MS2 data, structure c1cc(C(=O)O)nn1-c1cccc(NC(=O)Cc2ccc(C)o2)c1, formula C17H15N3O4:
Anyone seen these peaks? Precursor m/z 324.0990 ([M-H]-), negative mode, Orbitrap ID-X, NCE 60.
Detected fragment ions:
# Abundant [> 30 %]
50.003 [C3N-] / 67.030 [C3H3N2-] / 133.040 / 158.072 [C9H8N3-] / 184.051 [C10H6N3O-]
# Less abundant [5–30 %]
93.034 [C6H5O-] / 107.061 / 157.040 [C9H5N2O-]
